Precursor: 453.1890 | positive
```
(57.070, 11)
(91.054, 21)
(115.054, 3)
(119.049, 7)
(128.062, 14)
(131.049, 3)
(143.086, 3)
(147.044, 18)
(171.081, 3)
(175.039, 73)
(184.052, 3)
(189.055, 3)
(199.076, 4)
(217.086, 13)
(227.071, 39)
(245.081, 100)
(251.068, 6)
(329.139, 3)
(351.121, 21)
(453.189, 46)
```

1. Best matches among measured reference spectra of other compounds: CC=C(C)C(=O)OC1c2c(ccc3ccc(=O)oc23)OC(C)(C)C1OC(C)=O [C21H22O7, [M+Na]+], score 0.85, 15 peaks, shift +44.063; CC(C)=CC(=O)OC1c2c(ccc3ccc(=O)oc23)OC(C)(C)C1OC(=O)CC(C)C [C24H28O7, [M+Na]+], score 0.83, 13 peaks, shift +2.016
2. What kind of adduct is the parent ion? [M+Na]+
3. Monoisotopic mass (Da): 430.1992
4. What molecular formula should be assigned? C24H30O7
5. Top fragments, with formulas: 351.121 C19H20NaO5+; 245.081 C14H13O4+; 227.071 C14H11O3+; 175.039 C10H7O3+; 91.054 C7H7+
6. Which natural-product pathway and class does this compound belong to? Shikimates and Phenylpropanoids > Coumarins
7. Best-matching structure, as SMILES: CC(C)CC(=O)OC1c2c(ccc3ccc(=O)oc23)OC(C)(C)C1OC(=O)CC(C)C
8. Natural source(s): Glehnia littoralis
9. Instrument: Orbitrap ID-X, MSn scans merged into one pseudo-MS2
10. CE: stepped or merged NCE 20/30/40/60
